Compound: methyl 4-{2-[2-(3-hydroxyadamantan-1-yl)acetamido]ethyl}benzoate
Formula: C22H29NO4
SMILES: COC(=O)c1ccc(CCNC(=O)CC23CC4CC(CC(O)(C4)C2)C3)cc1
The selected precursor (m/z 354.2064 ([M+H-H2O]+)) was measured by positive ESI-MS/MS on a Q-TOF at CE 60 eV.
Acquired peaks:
163.076, 61 = C10H11O2+
133.102, 156 = C10H13+
131.050, 859 = C9H7O+
130.066, 70 = C9H8N+
119.086, 77 = C9H11+
117.071, 109 = C9H9+
115.054, 62 = C9H7+
107.086, 106 = C8H11+
105.070, 568 = C8H9+
103.055, 972 = C8H7+
102.047, 30 = C8H6+
93.071, 417 = C7H9+
91.055, 999 = C7H7+
81.070, 58 = C6H9+
79.055, 174 = C6H7+
77.039, 704 = C6H5+
Collision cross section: 185.5
